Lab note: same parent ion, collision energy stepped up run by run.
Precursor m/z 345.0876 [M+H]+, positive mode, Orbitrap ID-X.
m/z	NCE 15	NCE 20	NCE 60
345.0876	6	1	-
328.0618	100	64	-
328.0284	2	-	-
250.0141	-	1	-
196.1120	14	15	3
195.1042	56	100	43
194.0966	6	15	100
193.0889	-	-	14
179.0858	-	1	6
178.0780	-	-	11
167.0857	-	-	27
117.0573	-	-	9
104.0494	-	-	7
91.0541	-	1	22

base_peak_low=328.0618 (C15H13F3NO2S+); base_peak_high=194.0966 (C14H12N+)
1. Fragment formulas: 328.0618 C15H13F3NO2S+, 196.1120 C14H14N+, 195.1042 C14H13N+, 194.0966 C14H12N+, 193.0889 C14H11N+, 178.0780 C14H10+, 91.0541 C7H7+
2. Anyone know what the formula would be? C15H15F3N2O2S
3. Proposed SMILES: c1ccc(C(NS(=O)(=O)C(F)(F)F)C(N)c2ccccc2)cc1
